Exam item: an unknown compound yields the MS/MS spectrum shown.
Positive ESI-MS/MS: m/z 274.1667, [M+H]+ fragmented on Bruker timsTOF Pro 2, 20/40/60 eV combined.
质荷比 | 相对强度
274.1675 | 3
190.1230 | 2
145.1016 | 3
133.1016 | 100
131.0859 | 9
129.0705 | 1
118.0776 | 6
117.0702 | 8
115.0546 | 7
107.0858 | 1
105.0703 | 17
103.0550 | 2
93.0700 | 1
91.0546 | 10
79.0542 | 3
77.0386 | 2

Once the [M+H]+ adduct is accounted for, M = 274.1667 - 1.0073 = 273.1594 Da.
Candidate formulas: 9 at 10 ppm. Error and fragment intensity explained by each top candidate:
C14H19N5O +1.7 ppm, 96%
C11H20FN5O2 -2.5 ppm, 83%
C12H24N3O2P -4.4 ppm, 79%
Fragment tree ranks C14H19N5O first (+1.7 ppm, RDBE 8).
MS2 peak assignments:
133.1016 C10H13+, loss of C4H7N5O
131.0859 C10H11+, loss of C4H9N5O
118.0776 C9H10+, loss of C5H10N5O
117.0702 C9H9+, loss of C5H11N5O
115.0546 C9H7+, loss of C5H13N5O
105.0703 C8H9+, loss of C6H11N5O
91.0546 C7H7+, loss of C7H13N5O; benzyl/tropylium
Name: N-[1-(3,4-dimethylphenyl)ethyl]-2-(5-methyl-1H-1,2,3,4-tetrazol-1-yl)acetamide; Formula: C14H19N5O; SMILES: Cc1ccc(C(C)NC(=O)Cn2nnnc2C)cc1C
